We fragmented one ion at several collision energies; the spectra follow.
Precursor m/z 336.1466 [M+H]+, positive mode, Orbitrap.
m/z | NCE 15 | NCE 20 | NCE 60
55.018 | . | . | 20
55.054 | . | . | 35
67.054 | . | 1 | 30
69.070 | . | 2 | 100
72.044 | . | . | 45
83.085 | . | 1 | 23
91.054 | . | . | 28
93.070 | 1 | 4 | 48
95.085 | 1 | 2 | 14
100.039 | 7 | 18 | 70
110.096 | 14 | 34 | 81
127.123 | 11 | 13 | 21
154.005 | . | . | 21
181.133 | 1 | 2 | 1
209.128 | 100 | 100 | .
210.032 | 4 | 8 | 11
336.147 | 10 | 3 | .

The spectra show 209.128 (C11H17N2O2+) as the strongest signal at low energy, with 69.070 (C5H9+) taking its place at high energy.
{"fragments": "210.032 C10H9ClNO2+; 209.128 C11H17N2O2+; 154.005 C7H5ClNO+; 127.123 C7H15N2+; 110.096 C7H12N+; 100.039 C4H6NO2+; 95.085 C7H11+; 93.070 C7H9+", "formula": "C17H22ClN3O2", "smiles": "CCC1CCCC1=NNC(=O)CCC(=O)Nc1ccccc1Cl"}
